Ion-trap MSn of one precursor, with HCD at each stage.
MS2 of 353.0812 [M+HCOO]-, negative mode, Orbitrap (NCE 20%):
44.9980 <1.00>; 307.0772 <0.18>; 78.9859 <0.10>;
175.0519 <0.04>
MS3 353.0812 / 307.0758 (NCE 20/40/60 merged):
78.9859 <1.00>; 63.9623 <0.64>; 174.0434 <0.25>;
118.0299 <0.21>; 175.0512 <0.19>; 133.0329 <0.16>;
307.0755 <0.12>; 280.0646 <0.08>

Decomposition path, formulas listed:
C15H17N2O6S-, minus CH2O2 gives C14H15N2O4S-
Anyone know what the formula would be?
C14H16N2O4S
What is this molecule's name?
2-(1,2-benzoxazol-3-yl)-1-(3-methanesulfonylpyrrolidin-1-yl)ethan-1-one
Best-matching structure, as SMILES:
CS(=O)(=O)C1CCN(C(=O)Cc2noc3ccccc23)C1
